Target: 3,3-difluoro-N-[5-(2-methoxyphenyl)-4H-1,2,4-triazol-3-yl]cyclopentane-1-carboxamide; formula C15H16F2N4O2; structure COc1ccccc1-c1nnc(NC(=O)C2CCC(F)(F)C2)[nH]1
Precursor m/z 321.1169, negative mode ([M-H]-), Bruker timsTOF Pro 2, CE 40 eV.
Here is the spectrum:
+++ [over 30%] | 189.0777 [C9H9N4O-],174.0543
++ [5 to 30%] | 201.0418 [C9H5N4O2-],301.1118 [C15H14FN4O2-]
+ [up to 5%] | 118.0293,215.0575 [C10H7N4O2-]
